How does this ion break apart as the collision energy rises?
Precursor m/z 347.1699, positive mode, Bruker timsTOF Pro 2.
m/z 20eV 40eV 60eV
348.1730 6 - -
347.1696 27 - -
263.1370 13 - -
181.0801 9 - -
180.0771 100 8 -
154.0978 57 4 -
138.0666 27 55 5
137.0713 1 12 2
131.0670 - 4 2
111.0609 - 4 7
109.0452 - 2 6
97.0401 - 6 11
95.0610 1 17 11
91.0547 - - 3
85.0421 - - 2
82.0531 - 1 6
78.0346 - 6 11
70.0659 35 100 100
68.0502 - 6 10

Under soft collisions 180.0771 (C8H10N3O2+) leads; under hard collisions 70.0659 (C4H8N+) leads.
adduct	[M+H]+
fragments	263.1370 C12H18F3N2O+, 180.0771 C8H10N3O2+, 154.0978 C7H12N3O+, 138.0666 C6H8N3O+, 137.0713 C7H9N2O+, 97.0401 C4H5N2O+, 70.0659 C4H8N+
formula	C15H21F3N4O2
smiles	Cc1nc(C2CCCN2C(=O)NC(C2CCCC2)C(F)(F)F)no1
